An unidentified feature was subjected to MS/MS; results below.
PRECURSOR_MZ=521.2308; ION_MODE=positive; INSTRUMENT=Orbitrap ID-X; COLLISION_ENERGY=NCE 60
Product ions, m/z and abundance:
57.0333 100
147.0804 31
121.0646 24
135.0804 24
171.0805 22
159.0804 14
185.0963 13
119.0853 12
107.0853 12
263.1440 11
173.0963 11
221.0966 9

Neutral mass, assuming [M+H]+: 521.2308 - 1.0073 = 520.2235 Da.
Elemental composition C28H37ClO7 (+1.4 ppm, RDBE 10), picked from 175 formulas within 5 ppm.
Main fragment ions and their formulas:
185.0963 C13H13O+, loss of C15H25ClO6
171.0805 C12H11O+, loss of C16H27ClO6
159.0804 C11H11O+, loss of C17H27ClO6
147.0804 C10H11O+, loss of C18H27ClO6
135.0804 C9H11O+, loss of C19H27ClO6
121.0646 C8H9O+, loss of C20H29ClO6
57.0333 C3H5O+, loss of C25H33ClO6
Matched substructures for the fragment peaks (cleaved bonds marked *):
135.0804 *CCC1=CC(=O)C=CC1(*)C
121.0646 *CC1=CC(=O)C=CC1(*)C
To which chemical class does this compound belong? Pregnane steroids
Identified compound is Beclomethasone dipropionate; C28H37ClO7; CCC(=O)OCC(=O)C1(OC(=O)CC)C(C)CC2C3CCC4=CC(=O)C=CC4(C)C3(Cl)C(O)CC21C
